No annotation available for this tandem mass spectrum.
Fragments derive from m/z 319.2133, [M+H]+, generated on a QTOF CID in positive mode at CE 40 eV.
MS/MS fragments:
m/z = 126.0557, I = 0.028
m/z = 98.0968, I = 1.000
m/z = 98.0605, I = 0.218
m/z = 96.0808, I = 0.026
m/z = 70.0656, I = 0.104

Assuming [M+H]+, what neutral mass results? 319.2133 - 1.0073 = 318.2060 Da.
10 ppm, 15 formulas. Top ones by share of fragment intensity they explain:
C17H26N4O2 +1.4 ppm, 100%
C14H27FN4O3 -2.2 ppm, 100%
C15H31N2O3P -3.8 ppm, 100%
C12H27ClN8 +4.1 ppm, 100%
C14H30N4O2S -9.2 ppm, 100%
Tie-break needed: C17H26N4O2 = C12H27ClN8 on fragment coverage. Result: C17H26N4O2 (+1.4 ppm, RDBE 7).
Fragment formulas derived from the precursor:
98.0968 C6H12N+, loss of C11H15N3O2
98.0605 C5H8NO+, loss of C12H19N3O
70.0656 C4H8N+, loss of C13H19N3O2
Q: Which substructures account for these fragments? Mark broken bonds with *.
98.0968 *C1CCCN(C)C1
With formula C17H26N4O2, the structure that explains the spectrum is C1(c2ncoc2C(=O)N2CCN(C3CCCN(C)C3)CC2)CC1.
